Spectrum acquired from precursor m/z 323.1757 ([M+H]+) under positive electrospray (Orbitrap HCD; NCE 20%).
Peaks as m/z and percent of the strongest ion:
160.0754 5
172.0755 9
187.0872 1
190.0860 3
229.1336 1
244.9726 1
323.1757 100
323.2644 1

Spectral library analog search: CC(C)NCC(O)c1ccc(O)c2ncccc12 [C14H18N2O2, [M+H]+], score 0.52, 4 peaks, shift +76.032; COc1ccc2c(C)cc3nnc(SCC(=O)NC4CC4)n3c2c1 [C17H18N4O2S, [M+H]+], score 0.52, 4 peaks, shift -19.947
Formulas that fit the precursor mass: C11H24FN6O2P (+0.6 ppm), C20H22N2O2 (+0.9 ppm), C12H23F5N2O2 (+1.4 ppm), C10H23FN8OS (-4.8 ppm); 16 CHNOPSFCl formulas within 5 ppm
What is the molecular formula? C20H22N2O2
Which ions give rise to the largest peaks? 172.0755 C11H10NO+; 160.0754 C10H10NO+
Enter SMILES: Cc1ccc2[nH]c(CNCCCOc3ccccc3)cc(=O)c2c1
